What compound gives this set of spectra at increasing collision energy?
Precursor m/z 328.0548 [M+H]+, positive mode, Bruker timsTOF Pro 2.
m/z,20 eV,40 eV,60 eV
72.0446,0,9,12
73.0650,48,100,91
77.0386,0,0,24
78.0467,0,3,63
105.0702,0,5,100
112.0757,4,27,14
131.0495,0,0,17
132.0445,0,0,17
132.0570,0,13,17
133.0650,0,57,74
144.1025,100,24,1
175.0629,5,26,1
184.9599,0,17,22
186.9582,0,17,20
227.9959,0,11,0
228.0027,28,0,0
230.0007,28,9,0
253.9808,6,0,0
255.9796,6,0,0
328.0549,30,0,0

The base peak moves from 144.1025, C7H14NO2+, at the lowest energy to 105.0702, C8H9+, at the highest.
Fragment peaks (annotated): 228.0027 C9H11BrNO+, 184.9599 C7H6BrO+, 175.0629 C10H9NO2+, 144.1025 C7H14NO2+, 133.0650 C9H9O+, 132.0570 C9H8O+, 131.0495 C9H7O+, 112.0757 C6H10NO+
Which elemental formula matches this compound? C14H18BrNO3
Which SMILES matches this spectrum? c12ccc(Br)cc1CN(C(=O)C(CC)OC)CCO2
